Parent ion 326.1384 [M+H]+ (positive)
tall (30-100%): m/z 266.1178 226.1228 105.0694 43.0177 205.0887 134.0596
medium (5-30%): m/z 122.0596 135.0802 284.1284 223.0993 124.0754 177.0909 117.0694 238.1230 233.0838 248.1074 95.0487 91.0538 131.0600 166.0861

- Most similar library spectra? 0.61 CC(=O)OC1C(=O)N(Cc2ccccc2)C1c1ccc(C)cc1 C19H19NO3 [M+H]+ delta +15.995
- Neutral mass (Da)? 325.1314
- Formula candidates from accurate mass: C17H21F2NOS (-0.2 ppm), C19H19NO4 (-0.9 ppm), C12H16F5N5 (-4.5 ppm); 25 CHNOPSFCl formulas within 5 ppm
- Top-ranked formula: C19H19NO4
- Major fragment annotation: 266.1178 C17H16NO2+; 226.1228 C15H16NO+; 205.0887 C15H11N+; 135.0802 C9H11O+; 134.0596 C8H8NO+; 122.0596 C7H8NO+; 105.0694 C8H9+; 43.0177 C2H3O+
- Elucidated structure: C1(OC(C)=O)C(=O)N(c2ccc(OC)cc2)C1c1ccc(C)cc1
- Name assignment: 1-(4-methoxyphenyl)-2-(4-methylphenyl)-4-oxo-3-azetidinyl acetate
- Which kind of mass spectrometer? Orbitrap ID-X
- Energy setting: stepped or merged NCE 20/60
